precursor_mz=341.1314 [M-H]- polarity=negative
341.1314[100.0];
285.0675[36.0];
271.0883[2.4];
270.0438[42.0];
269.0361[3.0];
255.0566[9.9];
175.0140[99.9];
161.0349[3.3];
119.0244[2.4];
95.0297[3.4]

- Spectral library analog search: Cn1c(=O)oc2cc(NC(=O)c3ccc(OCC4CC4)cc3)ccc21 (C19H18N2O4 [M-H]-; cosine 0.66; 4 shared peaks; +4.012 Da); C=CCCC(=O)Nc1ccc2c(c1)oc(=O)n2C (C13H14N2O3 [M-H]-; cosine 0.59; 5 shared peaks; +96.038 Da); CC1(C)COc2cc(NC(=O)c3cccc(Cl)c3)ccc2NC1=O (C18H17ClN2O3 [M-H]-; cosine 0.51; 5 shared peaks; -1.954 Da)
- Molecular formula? C19H19FN2O3
- Elemental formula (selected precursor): C19H18FN2O3-
- MS2 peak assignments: 161.0349 C8H5N2O2-, 95.0297 C6H4F-
- Annotated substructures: amide; lactam; benzene ring; aryl fluoride
- SMILES: CN1C(=O)C(C)(C)COc2cc(NC(=O)c3cccc(F)c3)ccc21
- Instrument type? Orbitrap ID-X
- Collision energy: merged NCE 20/45/60
